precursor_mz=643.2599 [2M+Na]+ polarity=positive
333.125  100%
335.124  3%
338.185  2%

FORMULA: C15H22N2O3S
INSTRUMENT: Bruker timsTOF Pro 2
COLLISION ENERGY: 20/40/60 eV combined
CCS: 245.9
